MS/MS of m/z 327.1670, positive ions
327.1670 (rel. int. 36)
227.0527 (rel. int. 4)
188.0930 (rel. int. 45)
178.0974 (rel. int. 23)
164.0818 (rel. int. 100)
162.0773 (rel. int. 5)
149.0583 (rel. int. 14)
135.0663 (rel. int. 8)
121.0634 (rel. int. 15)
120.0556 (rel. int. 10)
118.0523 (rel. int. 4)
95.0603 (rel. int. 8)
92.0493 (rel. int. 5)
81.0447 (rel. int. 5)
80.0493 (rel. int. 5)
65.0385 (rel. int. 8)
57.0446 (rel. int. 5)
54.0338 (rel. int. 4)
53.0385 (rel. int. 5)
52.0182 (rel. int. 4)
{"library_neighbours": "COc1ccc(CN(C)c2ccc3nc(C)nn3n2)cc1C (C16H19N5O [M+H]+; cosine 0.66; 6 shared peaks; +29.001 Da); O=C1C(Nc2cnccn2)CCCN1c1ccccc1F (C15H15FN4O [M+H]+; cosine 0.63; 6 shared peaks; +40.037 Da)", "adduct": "[M+H]+", "formula": "C15H18N8O", "fragments": "188.0930 C9H10N5+, 178.0974 C9H12N3O+, 164.0818 C8H10N3O+", "smiles": "Cc1nnc2ccc(N3CC(N(C)c4nccn(C)c4=O)C3)nn12", "instrument": "Orbitrap ID-X, MSn scans merged into one pseudo-MS2", "collision_energy": "merged NCE 20/30/40/45/60"}
